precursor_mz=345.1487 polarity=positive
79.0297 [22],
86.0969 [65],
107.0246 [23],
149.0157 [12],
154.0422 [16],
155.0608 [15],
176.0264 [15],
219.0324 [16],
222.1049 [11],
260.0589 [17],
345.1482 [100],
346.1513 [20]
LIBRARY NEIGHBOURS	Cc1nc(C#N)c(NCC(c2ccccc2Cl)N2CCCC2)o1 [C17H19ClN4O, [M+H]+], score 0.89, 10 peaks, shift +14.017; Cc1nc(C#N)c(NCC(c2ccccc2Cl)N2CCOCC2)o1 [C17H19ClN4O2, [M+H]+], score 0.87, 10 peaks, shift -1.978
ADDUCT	[M+H]+
CANDIDATE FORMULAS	C18H21ClN4O (+3.0 ppm), C18H29ClS2 (+4.4 ppm), C21H17FN4 (-6.7 ppm), C14H23F3O6 (-9.4 ppm); 70 CHNOPSFCl formulas within 10 ppm
FORMULA	C18H21ClN4O
FRAGMENTS	260.0589 C13H11ClN3O+, 154.0422 C8H9ClN+, 107.0246 C5H3N2O+, 86.0969 C5H12N+, 79.0297 C4H3N2+
NEUTRAL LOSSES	C5H11N (piperidine) to 260.0589
SMILES	Cc1nc(C#N)c(NCC(c2ccccc2Cl)N2CCCCC2)o1
NAME	5-{[2-(2-chlorophenyl)-2-(piperidin-1-yl)ethyl]amino}-2-methyl-1,3-oxazole-4-carbonitrile
INSTRUMENT	Bruker timsTOF Pro 2
COLLISION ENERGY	20/40/60 eV combined
